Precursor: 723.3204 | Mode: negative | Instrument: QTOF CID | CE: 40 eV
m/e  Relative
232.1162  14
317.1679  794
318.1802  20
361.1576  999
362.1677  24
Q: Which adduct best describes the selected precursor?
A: [2M-H]-
Q: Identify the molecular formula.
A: C19H23FN2O4
